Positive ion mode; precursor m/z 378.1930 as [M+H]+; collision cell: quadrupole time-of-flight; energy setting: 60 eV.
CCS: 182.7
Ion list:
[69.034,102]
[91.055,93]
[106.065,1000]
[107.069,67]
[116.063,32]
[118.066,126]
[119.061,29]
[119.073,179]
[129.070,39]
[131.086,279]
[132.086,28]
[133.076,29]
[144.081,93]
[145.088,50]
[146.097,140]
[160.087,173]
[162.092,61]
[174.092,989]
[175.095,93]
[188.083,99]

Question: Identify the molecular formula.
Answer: C21H23N5O2
Question: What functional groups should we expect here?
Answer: amide; lactam; benzene ring; pyridine; pyrazole
Question: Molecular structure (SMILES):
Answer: Cc1nc2c(cc1C(=O)NCc1ccc(N3CCCC3=O)cc1)c(C)nn2C
